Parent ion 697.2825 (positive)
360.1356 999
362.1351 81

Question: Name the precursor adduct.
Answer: [2M+Na]+
Question: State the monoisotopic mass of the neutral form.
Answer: 337.1460
Question: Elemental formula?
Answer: C16H23N3O3S
Question: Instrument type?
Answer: Bruker timsTOF Pro 2
Question: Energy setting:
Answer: 20 eV
Question: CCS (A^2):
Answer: 250.7
